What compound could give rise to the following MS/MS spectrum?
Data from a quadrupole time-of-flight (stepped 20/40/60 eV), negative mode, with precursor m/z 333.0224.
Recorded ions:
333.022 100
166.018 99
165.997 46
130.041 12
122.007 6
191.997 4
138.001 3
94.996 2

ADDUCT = [M-H]-
FORMULA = C14H11ClN4O2S
SMILES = O=C(CNC(=O)c1ccsc1)Nc1n[nH]c2c(Cl)cccc12
